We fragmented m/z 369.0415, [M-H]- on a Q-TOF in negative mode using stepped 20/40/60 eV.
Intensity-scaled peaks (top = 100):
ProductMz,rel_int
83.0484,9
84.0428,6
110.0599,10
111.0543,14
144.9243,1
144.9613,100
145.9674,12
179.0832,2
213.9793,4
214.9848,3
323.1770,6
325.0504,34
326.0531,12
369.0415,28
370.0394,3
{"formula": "C16H16Cl2N2O4", "precursor_ion": "C16H15Cl2N2O4-", "neutral_losses": "CO2 (carbon dioxide) to 325.0504", "name": "1-[4-(2,3-dichlorobenzoyl)piperazine-1-carbonyl]cyclopropane-1-carboxylic acid", "smiles": "O=C(c1cccc(Cl)c1Cl)N1CCN(C(=O)C2(C(=O)O)CC2)CC1"}
